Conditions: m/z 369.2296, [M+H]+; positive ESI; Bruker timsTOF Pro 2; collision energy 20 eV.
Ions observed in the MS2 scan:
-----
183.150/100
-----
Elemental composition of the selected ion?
C21H29N4O2+
Fragment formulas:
183.150 C10H19N2O+
What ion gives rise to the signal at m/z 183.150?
C10H19N2O+
Assigned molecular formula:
C21H28N4O2
Annotated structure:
O=C1CCCN1CC1CCCCN1C(=O)NCCc1ccc2[nH]ccc2c1
Any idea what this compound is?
N-[2-(1H-indol-5-yl)ethyl]-2-[(2-oxopyrrolidin-1-yl)methyl]piperidine-1-carboxamide
